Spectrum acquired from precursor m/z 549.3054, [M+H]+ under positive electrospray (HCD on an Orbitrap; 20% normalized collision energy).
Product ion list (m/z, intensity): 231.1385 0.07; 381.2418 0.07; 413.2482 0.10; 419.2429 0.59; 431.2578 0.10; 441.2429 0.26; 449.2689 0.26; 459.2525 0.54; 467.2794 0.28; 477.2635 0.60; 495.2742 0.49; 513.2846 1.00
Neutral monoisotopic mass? 548.2985. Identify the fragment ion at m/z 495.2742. C30H39O6+. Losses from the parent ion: H4O2 (two waters) to 513.2846. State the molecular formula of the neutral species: C30H44O9. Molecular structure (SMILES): CC(CC(=O)CC(C)(O)C1CC(=O)C2(C)C3=C(C(=O)C(O)C12C)C1(C)CCC(O)C(C)(C)C1CC3O)C(=O)O. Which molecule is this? 20-Hydroxylganoderic acid G. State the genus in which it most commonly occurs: Ganoderma.
